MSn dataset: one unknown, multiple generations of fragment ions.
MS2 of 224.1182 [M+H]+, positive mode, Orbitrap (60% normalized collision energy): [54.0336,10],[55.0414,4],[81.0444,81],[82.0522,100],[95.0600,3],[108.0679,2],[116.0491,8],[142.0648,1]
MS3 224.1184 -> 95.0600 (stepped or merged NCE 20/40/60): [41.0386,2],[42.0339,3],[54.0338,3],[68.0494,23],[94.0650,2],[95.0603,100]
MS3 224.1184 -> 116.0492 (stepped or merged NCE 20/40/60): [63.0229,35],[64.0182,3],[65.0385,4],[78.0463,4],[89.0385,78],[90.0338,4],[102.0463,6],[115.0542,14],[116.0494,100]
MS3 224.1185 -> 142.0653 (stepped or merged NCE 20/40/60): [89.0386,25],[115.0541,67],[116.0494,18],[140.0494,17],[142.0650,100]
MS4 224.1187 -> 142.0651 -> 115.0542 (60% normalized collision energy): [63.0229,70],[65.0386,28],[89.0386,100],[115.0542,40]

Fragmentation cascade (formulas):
C14H14N3+ -(C9H7N)-> C5H7N2+
C14H14N3+ -(C6H8N2)-> C8H6N+
C14H14N3+ -(C4H6N2)-> C10H8N+ -(CHN)-> C9H7+
Question: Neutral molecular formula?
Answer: C14H13N3
Question: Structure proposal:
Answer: N#Cc1ccc(C2CCCc3cncn32)cc1
Question: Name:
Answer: Fadrozole
